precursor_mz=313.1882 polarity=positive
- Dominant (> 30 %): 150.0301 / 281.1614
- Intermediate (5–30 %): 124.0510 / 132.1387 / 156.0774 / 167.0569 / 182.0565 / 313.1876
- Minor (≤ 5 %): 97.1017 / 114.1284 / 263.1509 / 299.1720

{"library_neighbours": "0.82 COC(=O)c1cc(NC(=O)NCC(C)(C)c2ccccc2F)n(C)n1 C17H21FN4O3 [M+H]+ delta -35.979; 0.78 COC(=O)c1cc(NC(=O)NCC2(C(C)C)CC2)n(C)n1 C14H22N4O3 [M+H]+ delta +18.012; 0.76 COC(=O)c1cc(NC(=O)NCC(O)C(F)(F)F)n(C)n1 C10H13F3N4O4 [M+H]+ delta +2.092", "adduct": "[M+H]+", "formula": "C14H24N4O4", "fragments": "281.1614 C13H21N4O3+, 182.0565 C7H8N3O3+, 150.0301 C6H4N3O2+, 132.1387 C7H18NO+, 124.0510 C5H6N3O+", "smiles": "COC(=O)c1cc(NC(=O)NC(CO)CC(C)(C)C)n(C)n1", "name": "methyl 5-{[(1-hydroxy-4,4-dimethylpentan-2-yl)carbamoyl]amino}-1-methyl-1H-pyrazole-3-carboxylate", "instrument": "Bruker timsTOF Pro 2", "collision_energy": "20 eV"}
